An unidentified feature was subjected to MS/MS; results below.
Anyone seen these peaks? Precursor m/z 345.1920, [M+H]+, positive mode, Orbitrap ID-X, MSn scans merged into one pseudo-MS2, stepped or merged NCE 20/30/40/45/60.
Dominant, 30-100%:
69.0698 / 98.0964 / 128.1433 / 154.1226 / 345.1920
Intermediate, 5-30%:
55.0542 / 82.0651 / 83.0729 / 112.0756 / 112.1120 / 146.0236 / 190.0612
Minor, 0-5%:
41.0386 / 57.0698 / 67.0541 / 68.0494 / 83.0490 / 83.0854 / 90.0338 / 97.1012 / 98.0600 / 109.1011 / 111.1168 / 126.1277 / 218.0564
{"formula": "C18H24N4O3", "smiles": "CC1CCN(C(=O)Nc2ccc(C3=NNC(=O)CO3)cc2)CC1(C)C"}
